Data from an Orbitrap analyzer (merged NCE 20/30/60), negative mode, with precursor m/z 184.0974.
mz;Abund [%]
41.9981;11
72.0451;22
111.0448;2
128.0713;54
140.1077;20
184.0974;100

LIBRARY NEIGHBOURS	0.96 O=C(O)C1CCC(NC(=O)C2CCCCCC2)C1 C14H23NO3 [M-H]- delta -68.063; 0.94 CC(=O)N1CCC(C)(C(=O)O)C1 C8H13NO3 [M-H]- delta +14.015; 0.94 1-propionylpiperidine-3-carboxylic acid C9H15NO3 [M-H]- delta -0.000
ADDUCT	[M-H]-
CANDIDATE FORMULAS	C9H15NO3 (-2.8 ppm)
FORMULA	C9H15NO3
FRAGMENTS	140.1077 C8H14NO-, 128.0713 C6H10NO2-, 72.0451 C3H6NO-, 41.9981 CNO-
GROUPS	carboxylic acid; amide
SMILES	CCC(=O)NC1CCC(C(=O)O)C1
